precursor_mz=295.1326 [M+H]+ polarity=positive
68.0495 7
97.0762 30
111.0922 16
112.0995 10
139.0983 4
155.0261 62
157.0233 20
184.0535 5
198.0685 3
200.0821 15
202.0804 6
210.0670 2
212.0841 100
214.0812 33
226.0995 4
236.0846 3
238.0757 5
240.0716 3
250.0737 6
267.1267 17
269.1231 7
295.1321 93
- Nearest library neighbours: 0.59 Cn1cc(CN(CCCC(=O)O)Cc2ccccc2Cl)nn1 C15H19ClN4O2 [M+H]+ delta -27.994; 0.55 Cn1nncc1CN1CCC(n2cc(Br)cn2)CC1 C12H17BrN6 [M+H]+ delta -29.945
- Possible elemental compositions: C14H19ClN4O (+2.0 ppm), C14H27ClS2 (+3.6 ppm), C12H23FN2OS2 (+5.9 ppm), C7H15F5N6O (+8.7 ppm); 35 CHNOPSFCl formulas within 10 ppm
- Molecular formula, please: C14H19ClN4O
- Composition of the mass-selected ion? C14H20ClN4O+
- MS2 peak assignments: 250.0737 C12H13ClN3O+, 212.0841 C11H15ClNO+, 198.0685 C10H13ClNO+, 184.0535 C9H11ClNO+, 155.0261 C8H8ClO+, 139.0983 C6H11N4+, 68.0495 C4H6N+
- Which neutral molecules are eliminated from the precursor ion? C2H7N (dimethylamine or ethylamine) to 250.0737
- Enter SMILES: CCN(Cc1cn(C)nn1)Cc1cccc(OC)c1Cl
- Which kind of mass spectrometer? Bruker timsTOF Pro 2
- Collision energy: 20 eV
- CCS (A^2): 165.5
